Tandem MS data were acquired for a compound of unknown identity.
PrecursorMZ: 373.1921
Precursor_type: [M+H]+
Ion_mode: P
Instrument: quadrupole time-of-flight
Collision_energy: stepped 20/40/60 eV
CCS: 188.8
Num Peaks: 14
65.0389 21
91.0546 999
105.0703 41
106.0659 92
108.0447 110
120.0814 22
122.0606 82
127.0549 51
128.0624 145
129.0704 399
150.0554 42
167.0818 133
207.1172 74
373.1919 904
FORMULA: C24H24N2O2
SMILES: O=C(CCc1ccc(=O)[nH]c1)NC(c1ccccc1)C1CC1c1ccccc1
